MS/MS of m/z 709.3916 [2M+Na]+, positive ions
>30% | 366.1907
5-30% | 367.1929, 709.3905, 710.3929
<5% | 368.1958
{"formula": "C18H25N5O2", "fragments": "366.1907 C18H25N5NaO2+", "instrument": "Bruker timsTOF Pro 2", "collision_energy": "20 eV", "ccs": "265.0"}
